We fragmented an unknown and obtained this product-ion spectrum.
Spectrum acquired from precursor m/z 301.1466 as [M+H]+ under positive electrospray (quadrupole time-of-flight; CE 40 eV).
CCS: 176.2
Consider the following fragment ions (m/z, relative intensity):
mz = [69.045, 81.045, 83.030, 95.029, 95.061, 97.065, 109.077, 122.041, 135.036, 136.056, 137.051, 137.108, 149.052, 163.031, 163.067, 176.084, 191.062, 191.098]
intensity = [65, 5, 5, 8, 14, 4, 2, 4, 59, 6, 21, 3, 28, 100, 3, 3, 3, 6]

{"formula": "C16H17FN4O", "smiles": "CC(C)CC(c1nc(-c2ccccc2F)no1)n1ccnc1"}
